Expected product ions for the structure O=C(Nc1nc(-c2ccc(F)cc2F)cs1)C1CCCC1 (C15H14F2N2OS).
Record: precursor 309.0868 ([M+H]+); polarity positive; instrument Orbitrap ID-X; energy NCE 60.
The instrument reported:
large (above 30% of base peak) at m/z 213.0292 [C9H7F2N2S+] 69.0696 [C5H9+].
medium (5-30%) at m/z 171.0075 127.0352 186.0182.
small (below 5%) at m/z 41.0385 [C3H5+].
